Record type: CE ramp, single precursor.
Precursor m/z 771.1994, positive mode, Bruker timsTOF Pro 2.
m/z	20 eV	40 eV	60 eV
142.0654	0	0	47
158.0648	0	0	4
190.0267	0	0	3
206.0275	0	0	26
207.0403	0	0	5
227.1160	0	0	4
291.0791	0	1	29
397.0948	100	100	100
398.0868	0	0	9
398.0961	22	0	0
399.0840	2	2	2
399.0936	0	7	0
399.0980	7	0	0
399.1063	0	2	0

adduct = [2M+Na]+
fragments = 142.0654 C10H8N+
formula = C17H18N4O4S
smiles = Cc1noc(C2COCCN2S(=O)(=O)c2ccc(C)c3ncccc23)n1
